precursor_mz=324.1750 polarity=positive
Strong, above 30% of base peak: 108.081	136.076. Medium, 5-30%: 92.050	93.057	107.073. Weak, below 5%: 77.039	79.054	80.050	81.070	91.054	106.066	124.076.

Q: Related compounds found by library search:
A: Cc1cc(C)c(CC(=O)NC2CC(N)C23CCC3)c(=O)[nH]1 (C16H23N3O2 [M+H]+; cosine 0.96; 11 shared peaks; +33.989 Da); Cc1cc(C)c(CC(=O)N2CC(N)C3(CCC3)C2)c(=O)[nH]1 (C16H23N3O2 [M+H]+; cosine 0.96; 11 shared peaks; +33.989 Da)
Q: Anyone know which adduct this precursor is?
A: [M+H]+
Q: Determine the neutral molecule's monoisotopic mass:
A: 323.1667
Q: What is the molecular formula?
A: C16H25N3O2S
Q: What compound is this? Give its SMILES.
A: [nH]1c(C)cc(C)c(CNC(=O)N2CCSC(C(C)C)C2)c1=O
Q: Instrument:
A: Bruker timsTOF Pro 2
Q: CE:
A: 60 eV
Q: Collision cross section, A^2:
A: 180.4
